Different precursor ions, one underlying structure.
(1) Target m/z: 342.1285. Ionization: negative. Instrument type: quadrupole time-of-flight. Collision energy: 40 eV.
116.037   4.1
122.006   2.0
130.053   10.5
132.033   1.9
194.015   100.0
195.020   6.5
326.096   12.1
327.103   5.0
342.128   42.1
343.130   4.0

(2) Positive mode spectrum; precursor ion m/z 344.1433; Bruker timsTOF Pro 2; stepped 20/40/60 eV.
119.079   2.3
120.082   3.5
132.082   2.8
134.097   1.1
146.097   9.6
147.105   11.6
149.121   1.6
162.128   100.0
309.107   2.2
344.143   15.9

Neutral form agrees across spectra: 343.1358 from 342.1285 as [M-H]-; 343.1360 from 344.1433 as [M+H]+.
Formula: C18H21N3O2S
Fragments: from the [M-H]- precursor, 326.096 C17H16N3O2S-; 194.015 C8H6N2O2S-; 130.053 C8H6N2-; 116.037 C7H4N2-
Smiles: CC(C)c1cccc(N(C)CC2=Nc3ccccc3S(=O)(=O)N2)c1
Name: 3-({methyl[3-(propan-2-yl)phenyl]amino}methyl)-2H-1lambda6,2,4-benzothiadiazine-1,1-dione
